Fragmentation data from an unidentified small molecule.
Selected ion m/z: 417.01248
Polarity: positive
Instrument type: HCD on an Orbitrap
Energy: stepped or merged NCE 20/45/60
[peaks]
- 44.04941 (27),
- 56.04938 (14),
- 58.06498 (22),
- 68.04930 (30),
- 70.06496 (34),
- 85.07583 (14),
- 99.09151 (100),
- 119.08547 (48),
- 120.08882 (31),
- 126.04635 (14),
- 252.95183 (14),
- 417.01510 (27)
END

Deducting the [M+H]+ adduct from the precursor gives 417.01248 - 1.0073 = 416.0052 Da.
Elemental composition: C15H17IN2O2S, -0.8 ppm, RDBE 8.
Candidate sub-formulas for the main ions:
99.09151 C5H11N2+, loss of C10H7IO2S
70.06496 C4H8N+, loss of C11H10INO2S
68.04930 C4H6N+, loss of C11H12INO2S
58.06498 C3H8N+, loss of C12H10INO2S
44.04941 C2H6N+, loss of C13H12INO2S
Substructures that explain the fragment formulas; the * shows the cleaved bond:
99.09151 *N1CCCNCC1
It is ML-7, C15H17IN2O2S; SMILES string O=S(=O)(c1cccc2c(I)cccc12)N1CCCNCC1.
Chemical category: Naphthalene sulfonic acids and derivatives
